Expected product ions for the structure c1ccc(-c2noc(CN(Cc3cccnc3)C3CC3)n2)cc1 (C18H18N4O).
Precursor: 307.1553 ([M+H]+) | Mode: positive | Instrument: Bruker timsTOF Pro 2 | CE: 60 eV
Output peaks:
92.050: 100
131.061: 9
117.058: 7
77.039: 7
94.065: 6
106.065: 4
130.065: 3
120.082: 2
80.049: 2
CCS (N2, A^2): 168.9
